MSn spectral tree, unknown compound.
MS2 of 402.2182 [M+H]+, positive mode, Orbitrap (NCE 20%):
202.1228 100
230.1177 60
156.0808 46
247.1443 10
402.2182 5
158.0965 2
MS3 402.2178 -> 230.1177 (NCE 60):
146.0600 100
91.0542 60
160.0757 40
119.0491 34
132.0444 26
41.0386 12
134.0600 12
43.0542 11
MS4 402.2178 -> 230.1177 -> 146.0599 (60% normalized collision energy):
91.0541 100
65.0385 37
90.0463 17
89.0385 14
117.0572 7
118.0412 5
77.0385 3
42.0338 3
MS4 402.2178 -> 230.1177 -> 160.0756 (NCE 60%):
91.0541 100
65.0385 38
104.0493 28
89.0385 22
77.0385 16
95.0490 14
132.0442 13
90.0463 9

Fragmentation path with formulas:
C25H28N3O2+ -(C11H12N2)-> C14H16NO2+ -(C5H8O)-> C9H8NO+
C25H28N3O2+ -(C11H12N2)-> C14H16NO2+ -(C4H6O)-> C10H10NO+
formula	C25H27N3O2
smiles	CC(C)CC(C(=O)N1CCc2[nH]c3ccccc3c2C1)N1Cc2ccccc2C1=O
